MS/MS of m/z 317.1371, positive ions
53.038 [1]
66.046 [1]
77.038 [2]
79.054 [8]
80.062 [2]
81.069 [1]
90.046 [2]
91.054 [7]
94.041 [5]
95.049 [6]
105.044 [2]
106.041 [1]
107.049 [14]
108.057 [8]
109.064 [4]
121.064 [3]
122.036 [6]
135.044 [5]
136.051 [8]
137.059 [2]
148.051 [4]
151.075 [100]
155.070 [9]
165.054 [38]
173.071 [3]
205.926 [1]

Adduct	[M+H]+
Formula	C18H20O5
Diagnostic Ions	135.044 = methylenedioxybenzyl or methoxybenzoyl; 107.049 = hydroxybenzyl; 91.054 = benzyl/tropylium
Smiles	COc1ccc(CC(=O)c2ccc(OC)c(OC)c2)cc1OC
Name	1,2-bis(3,4-dimethoxyphenyl)ethanone
Instrument	Orbitrap ID-X
Collision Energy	60% (normalized)
